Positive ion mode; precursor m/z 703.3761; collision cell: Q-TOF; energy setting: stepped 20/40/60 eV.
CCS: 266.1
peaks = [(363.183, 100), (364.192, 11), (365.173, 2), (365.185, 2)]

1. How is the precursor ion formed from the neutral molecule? [2M+Na]+
2. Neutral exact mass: 340.1933
3. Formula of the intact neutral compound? C16H28N4O2S
4. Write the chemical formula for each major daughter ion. 363.183 C16H28N4NaO2S+
5. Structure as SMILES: CCCS(=O)(=O)NCC1CCCN(C2CC2)C1c1ccnn1C
